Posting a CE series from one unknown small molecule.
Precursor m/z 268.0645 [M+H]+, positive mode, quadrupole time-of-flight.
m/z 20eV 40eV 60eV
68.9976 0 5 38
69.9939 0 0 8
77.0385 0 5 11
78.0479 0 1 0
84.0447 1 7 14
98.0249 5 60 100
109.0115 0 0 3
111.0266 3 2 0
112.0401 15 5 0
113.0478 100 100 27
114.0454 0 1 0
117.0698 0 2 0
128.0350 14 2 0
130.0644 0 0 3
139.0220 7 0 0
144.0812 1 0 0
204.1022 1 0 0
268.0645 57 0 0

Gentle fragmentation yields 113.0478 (C5H7NO2+) as the main ion, while stronger fragmentation makes 98.0249 (C4H4NO2+) the main ion.
FRAGMENTS: 113.0478 C5H7NO2+; 112.0401 C5H6NO2+; 98.0249 C4H4NO2+; 84.0447 C4H6NO+; 77.0385 C6H5+; 68.9976 C3HO2+
FORMULA: C12H13NO4S
SMILES: COc1cc(CS(=O)(=O)c2ccccc2C)on1
